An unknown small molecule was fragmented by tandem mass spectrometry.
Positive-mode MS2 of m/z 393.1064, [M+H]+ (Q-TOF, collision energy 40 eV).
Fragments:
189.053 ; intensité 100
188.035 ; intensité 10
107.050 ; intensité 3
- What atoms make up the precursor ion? C19H16F3N2O4+
- Anyone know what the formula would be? C19H15F3N2O4
- Enter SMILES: N(Cc1ccc(OCC(F)(F)F)cc1)C(=O)c1ccc2c(c1)C(=O)N(C)C2=O
